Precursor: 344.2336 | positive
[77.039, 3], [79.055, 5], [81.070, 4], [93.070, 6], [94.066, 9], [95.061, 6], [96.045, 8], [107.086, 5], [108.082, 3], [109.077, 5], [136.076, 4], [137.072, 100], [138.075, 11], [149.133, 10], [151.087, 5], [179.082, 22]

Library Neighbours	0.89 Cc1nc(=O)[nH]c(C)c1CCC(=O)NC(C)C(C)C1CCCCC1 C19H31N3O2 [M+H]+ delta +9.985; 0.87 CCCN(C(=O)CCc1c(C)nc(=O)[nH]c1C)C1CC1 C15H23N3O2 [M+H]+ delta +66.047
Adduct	[M+H]+
Formula	C20H29N3O2
Fragments	179.082 C9H11N2O2+; 149.133 C11H17+; 137.072 C7H9N2O+
Name	N-[(adamantan-2-yl)methyl]-3-(4,6-dimethyl-2-oxo-1,2-dihydropyrimidin-5-yl)propanamide
Smiles	Cc1nc(=O)[nH]c(C)c1CCC(=O)NCC1C2CC3CC(C2)CC1C3
Instrument	Bruker timsTOF Pro 2
Collision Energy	60 eV
Ccs	189.7
